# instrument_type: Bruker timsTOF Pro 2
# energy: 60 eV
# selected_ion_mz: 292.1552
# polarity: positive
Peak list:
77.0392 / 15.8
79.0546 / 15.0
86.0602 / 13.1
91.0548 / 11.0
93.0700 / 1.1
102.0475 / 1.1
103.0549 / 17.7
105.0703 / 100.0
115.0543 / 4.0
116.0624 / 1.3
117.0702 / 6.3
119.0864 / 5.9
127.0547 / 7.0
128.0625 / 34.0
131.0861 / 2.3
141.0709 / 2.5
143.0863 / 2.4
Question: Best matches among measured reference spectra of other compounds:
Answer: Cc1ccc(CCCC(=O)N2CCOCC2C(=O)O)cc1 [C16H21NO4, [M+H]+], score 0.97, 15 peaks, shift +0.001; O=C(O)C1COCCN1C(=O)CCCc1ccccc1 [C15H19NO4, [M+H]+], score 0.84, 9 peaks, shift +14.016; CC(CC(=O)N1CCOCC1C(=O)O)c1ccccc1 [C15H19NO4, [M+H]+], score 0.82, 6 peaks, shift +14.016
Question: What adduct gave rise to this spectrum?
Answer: [M+H]+
Question: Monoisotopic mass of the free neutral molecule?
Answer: 291.1471
Question: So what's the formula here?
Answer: C16H21NO4
Question: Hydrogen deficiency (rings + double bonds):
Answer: 7
Question: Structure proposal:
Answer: Cc1ccc(CCCC(=O)N2CCOC(C(=O)O)C2)cc1
